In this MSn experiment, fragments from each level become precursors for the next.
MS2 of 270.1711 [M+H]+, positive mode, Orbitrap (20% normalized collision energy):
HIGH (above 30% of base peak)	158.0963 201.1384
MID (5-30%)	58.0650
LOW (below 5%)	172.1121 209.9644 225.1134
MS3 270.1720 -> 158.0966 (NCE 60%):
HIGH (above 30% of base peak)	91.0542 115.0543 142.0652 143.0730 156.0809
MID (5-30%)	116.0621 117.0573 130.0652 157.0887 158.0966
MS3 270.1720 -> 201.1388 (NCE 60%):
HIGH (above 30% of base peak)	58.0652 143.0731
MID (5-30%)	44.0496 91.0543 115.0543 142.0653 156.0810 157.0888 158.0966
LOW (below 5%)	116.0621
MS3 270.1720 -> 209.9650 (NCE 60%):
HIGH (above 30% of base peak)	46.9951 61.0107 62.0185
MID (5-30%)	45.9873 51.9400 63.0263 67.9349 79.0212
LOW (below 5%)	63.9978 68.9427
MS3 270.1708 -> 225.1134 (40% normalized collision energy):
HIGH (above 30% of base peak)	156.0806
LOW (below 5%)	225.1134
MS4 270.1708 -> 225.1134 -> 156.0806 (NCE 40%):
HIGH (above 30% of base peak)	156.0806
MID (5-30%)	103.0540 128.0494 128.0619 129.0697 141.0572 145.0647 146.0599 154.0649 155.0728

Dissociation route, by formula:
C15H20N5+ -(C4H8N4)-> C11H12N+
C15H20N5+ -(C2H3N3)-> C13H17N2+
C15H20N5+ -(C2H7N)-> C13H13N4+ -(C2H3N3)-> C11H10N+
Suggest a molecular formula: C15H19N5
What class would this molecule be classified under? Indoles and derivatives / Tryptamines and derivatives
Give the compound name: rizatriptan
Top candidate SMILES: CN(C)CCc1c[nH]c2ccc(Cn3cncn3)cc12
